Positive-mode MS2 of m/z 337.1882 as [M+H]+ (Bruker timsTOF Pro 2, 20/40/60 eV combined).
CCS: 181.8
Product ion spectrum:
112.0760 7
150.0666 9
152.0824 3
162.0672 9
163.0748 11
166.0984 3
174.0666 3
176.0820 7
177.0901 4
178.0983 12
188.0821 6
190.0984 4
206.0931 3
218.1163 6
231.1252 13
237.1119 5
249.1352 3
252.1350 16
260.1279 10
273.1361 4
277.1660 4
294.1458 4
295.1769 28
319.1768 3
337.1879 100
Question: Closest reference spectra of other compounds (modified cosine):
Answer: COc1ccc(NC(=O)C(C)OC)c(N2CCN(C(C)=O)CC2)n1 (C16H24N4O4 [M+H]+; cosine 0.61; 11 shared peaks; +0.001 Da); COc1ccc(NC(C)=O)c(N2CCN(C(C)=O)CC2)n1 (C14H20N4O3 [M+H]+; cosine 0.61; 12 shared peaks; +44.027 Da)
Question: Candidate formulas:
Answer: C16H24N4O4 (+3.5 ppm), C16H25ClN6 (-5.9 ppm), C11H25ClN8O2 (+6.0 ppm); 29 CHNOPSFCl formulas within 10 ppm
Question: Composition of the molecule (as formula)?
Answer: C16H24N4O4
Question: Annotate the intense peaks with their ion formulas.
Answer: 295.1769 C14H23N4O3+, 252.1350 C12H18N3O3+, 231.1252 C12H15N4O+, 178.0983 C9H12N3O+, 176.0820 C9H10N3O+, 162.0672 C8H8N3O+, 150.0666 C7H8N3O+, 112.0760 C6H10NO+
Question: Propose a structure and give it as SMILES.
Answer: CCOCC(=O)Nc1ccc(OC)nc1N1CCN(C(C)=O)CC1
Question: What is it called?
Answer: N-[2-(4-acetylpiperazin-1-yl)-6-methoxypyridin-3-yl]-2-ethoxyacetamide
